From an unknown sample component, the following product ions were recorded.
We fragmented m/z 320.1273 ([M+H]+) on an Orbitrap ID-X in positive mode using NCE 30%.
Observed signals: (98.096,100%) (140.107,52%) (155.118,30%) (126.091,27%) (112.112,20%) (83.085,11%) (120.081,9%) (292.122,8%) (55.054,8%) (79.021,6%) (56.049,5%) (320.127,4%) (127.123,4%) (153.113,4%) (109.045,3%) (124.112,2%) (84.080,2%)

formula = C15H18ClN5O
smiles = CC1CCN(C(=O)Cn2nnnc2-c2ccc(Cl)cc2)CC1
name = 1-{[5-(4-chlorophenyl)-1H-tetraazol-1-yl]acetyl}-4-methylpiperidine
